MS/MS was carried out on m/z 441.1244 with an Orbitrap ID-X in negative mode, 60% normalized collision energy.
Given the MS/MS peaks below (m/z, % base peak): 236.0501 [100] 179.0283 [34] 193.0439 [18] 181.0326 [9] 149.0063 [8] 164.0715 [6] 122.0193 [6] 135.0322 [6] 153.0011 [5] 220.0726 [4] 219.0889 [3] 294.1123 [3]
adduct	[M-H]-
formula	C21H22N4O5S
groups	ester, amide, thioether, benzene ring, pyridine, pyrimidine
smiles	CCOC(=O)c1ccc(NC(=O)CSc2c(C)cnc3c2c(=O)n(C)c(=O)n3C)cc1
